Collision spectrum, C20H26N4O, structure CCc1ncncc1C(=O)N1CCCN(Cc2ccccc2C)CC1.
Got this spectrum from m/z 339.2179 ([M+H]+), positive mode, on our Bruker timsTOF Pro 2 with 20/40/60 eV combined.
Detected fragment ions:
M/Z	Height	assignment
77.039	0.066	C6H5+
79.055	0.062	C6H7+
103.055	0.068	C8H7+
105.070	1.000	C8H9+
339.219	0.452	C20H27N4O+
Collision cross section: 179.8
